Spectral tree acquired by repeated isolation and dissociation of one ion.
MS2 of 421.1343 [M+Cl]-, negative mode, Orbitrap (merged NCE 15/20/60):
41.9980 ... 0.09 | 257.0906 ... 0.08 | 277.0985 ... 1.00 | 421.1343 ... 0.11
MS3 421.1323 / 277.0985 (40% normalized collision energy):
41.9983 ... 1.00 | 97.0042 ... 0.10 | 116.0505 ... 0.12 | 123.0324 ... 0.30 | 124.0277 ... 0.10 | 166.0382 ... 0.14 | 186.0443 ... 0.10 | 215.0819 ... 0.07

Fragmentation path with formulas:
C21H23ClFN2O4-, minus C4H10ClFO2 gives C17H13N2O2-
{"formula": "C21H23FN2O4", "smiles": "c1(COC(=O)NC(Cc2ccccc2)C(=O)NC(C)C(=O)CF)ccccc1"}
